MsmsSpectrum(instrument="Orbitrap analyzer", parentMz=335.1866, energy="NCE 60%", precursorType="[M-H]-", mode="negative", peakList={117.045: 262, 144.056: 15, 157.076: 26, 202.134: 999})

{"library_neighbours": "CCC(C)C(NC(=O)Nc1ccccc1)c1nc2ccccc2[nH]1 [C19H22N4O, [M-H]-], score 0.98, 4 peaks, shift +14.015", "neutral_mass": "336.1950", "candidate_formulas": "C15H24F4N4 (+0.5 ppm), C20H32S2 (-2.0 ppm), C20H24N4O (-3.4 ppm), C13H29N4O4P (+3.7 ppm), C12H26ClFN8 (-4.2 ppm); 14 CHNOPSFCl formulas within 5 ppm", "formula": "C20H24N4O", "fragments": "202.134 C12H16N3-, 117.045 C7H5N2-", "smiles": "c12ccccc1[nH]c(C(NC(=O)NCc1ccccc1)C(C)CC)n2"}
